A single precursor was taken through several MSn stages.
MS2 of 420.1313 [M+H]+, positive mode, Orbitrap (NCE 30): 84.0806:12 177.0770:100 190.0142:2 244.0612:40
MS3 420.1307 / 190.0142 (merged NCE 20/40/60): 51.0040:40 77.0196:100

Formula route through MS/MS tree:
C16H21F3N5O3S+, minus C12H14N4O gives C4H7F3NO2S+
Question: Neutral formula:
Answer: C16H20F3N5O3S
Question: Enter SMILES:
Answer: Cn1cc(-c2cnc(OC3CCN(S(=O)(=O)CCC(F)(F)F)CC3)nc2)cn1
Question: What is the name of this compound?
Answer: 5-(1-methyl-1H-pyrazol-4-yl)-2-{[1-(3,3,3-trifluoropropanesulfonyl)piperidin-4-yl]oxy}pyrimidine
